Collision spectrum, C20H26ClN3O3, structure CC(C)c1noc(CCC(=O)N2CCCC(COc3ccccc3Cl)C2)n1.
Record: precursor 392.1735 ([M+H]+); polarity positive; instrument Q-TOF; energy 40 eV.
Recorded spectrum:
308.1059 / 100.0
280.1109 / 31.9
226.1004 / 88.5
224.0847 / 9.8
167.0827 / 7.5
153.1155 / 9.9
152.1078 / 16.8
141.0112 / 39.8
138.0923 / 14.3
125.0355 / 91.4
100.0402 / 14.8
98.0977 / 20.5
96.0817 / 6.7
81.0710 / 17.1
